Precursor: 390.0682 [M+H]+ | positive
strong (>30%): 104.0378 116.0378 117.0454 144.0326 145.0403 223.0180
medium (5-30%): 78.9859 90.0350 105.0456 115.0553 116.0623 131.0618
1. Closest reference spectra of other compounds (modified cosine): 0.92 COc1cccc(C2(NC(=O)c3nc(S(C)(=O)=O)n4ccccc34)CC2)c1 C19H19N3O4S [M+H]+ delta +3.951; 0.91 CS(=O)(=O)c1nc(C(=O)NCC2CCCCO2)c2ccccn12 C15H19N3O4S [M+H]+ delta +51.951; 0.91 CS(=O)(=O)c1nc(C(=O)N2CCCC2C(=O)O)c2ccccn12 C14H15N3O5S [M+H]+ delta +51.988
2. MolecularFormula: C18H16ClN3O3S
3. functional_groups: amide; sulfone; benzene ring; pyridine; imidazole; aryl chloride
4. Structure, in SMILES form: CS(=O)(=O)c1nc(C(=O)NC2(c3cccc(Cl)c3)CC2)c2ccccn12
5. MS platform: Bruker timsTOF Pro 2
6. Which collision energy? 60 eV
7. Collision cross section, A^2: 194.0
